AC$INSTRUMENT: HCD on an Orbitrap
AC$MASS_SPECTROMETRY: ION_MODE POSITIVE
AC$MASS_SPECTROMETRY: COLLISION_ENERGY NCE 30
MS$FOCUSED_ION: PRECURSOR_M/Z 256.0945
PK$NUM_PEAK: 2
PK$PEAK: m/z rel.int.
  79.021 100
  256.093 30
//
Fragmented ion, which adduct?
[M+Na]+
Formula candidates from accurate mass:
C13H15NO3 (+0.4 ppm), C6H15N7OS (-2.6 ppm), C8H16ClN5O (+4.0 ppm), C10H16FNO4 (-4.5 ppm); 6 CHNOPSFCl formulas within 5 ppm
Molecular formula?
C13H15NO3
